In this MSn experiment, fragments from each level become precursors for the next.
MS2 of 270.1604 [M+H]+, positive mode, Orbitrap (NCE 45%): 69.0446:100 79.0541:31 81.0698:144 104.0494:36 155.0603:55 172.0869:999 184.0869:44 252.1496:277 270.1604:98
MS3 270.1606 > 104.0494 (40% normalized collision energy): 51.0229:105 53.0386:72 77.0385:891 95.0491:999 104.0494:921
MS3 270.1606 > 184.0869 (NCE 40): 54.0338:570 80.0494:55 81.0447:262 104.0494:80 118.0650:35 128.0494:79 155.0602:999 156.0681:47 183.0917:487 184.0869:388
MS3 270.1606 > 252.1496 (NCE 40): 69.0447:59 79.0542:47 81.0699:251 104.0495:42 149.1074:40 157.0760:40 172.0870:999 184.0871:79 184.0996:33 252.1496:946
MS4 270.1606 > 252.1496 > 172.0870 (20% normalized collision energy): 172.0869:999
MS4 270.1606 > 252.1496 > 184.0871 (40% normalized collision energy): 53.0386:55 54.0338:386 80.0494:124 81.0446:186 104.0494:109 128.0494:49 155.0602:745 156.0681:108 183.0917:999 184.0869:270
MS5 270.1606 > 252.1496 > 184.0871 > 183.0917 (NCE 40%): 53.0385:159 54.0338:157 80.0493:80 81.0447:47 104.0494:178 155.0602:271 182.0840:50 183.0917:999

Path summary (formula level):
C16H20N3O+ -(C5H10O)-> C11H10N3+
C16H20N3O+ -(H2O)-> C16H18N3+ -(C6H8)-> C10H10N3+
C16H20N3O+ -(H2O)-> C16H18N3+ -(C5H8)-> C11H10N3+
Which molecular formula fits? C16H19N3O
Proposed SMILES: OC1CCCCC1Nc1ccnc(-c2ccccc2)n1
